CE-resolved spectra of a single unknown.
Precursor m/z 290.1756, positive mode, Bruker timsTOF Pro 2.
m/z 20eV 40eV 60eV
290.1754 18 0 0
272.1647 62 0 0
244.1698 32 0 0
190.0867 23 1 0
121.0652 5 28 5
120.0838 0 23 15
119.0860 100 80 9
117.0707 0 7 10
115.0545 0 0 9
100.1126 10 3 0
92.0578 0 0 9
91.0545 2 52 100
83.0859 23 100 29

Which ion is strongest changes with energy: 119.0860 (C9H11+) at the low end, 91.0545 (C7H7+) at the high end.
{"adduct": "[M+H]+", "fragments": "272.1647 C17H22NO2+, 244.1698 C16H22NO+, 190.0867 C11H12NO2+, 121.0652 C8H9O+, 119.0860 C9H11+, 117.0707 C9H9+, 91.0545 C7H7+, 83.0859 C6H11+", "formula": "C17H23NO3", "smiles": "CC(CC(=O)NC1CCCCC1)(C(=O)O)c1ccccc1"}
